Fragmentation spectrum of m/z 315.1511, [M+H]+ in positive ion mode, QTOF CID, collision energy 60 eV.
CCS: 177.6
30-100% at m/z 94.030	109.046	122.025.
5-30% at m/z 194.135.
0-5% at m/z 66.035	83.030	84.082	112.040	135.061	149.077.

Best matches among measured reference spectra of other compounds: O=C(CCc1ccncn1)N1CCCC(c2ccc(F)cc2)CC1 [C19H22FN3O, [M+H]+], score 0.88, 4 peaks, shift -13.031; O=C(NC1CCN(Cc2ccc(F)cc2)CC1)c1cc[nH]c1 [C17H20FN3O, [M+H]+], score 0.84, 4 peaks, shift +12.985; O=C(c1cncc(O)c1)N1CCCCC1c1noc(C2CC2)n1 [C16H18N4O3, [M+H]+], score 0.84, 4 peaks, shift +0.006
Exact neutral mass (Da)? 314.1431
What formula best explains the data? C18H19FN2O2
Fragment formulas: 194.135 C12H17FN+; 135.061 C9H8F+; 122.025 C6H4NO2+; 109.046 C7H6F+
SMILES: c1cc(F)ccc1CC1CCN(C(=O)c2ccc[nH]c2=O)CC1
